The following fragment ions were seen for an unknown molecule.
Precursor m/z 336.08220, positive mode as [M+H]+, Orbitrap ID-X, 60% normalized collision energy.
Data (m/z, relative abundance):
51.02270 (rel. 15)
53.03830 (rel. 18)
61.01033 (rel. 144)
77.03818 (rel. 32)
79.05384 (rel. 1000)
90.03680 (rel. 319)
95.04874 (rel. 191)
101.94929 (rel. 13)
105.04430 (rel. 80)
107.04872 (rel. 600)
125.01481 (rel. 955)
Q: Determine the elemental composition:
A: C17H18ClNO2S
Q: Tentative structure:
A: O=C(Cc1ccccc1Cl)N1CCSC(c2ccco2)CC1
